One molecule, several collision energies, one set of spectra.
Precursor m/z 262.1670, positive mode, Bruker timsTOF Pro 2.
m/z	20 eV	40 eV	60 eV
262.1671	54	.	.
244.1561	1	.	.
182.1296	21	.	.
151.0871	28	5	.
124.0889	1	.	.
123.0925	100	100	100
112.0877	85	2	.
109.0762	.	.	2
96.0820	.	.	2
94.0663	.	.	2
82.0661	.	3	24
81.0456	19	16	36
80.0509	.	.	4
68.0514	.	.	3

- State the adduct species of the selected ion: [M+H]+
- Assign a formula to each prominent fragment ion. 182.1296 C9H16N3O+; 151.0871 C8H11N2O+; 123.0925 C7H11N2+; 112.0877 C5H10N3+; 81.0456 C4H5N2+
- From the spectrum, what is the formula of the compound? C13H19N5O
- Elucidated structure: Cc1nn(C)c(C)c1CC(=O)N(C)Cc1cc[nH]n1
- Identified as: N-methyl-N-[(1H-pyrazol-3-yl)methyl]-2-(1,3,5-trimethyl-1H-pyrazol-4-yl)acetamide
